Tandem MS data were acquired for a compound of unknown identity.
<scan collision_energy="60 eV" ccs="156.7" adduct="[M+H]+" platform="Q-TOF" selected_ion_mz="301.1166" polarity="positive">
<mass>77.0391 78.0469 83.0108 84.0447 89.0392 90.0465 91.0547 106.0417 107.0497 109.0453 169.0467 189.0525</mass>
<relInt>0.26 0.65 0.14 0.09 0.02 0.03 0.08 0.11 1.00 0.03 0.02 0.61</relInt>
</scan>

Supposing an [M+H]+ ion, M works out to 301.1166 - 1.0073 = 300.1093 Da.
Taking C14H15F3N2O2 from the 41 candidates at 10 ppm (+2.5 ppm error, RDBE 7).
Explained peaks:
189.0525 C9H8F3O+, loss of C5H8N2O
107.0497 C7H7O+, loss of C7H9F3N2O; hydroxybenzyl
106.0417 C7H6O+, loss of C7H10F3N2O
91.0547 C7H7+, loss of C7H9F3N2O2; benzyl/tropylium
90.0465 C7H6+, loss of C7H10F3N2O2
84.0447 C4H6NO+, loss of C10H10F3NO
83.0108 C2H2F3+, loss of C12H14N2O2
78.0469 C6H6+, loss of C8H10F3N2O2
77.0391 C6H5+, loss of C8H11F3N2O2; phenyl
Assign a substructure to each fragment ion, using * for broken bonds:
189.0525 *Cc1ccc(OCC(F)(F)F)cc1
91.0547 *Cc1ccc(*)cc1
90.0465 *Cc1ccc(*)cc1
84.0447 *c1cnc(C)o1
It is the C14H15F3N2O2 compound drawn as Cc1ncc(CNCc2ccc(OCC(F)(F)F)cc2)o1.
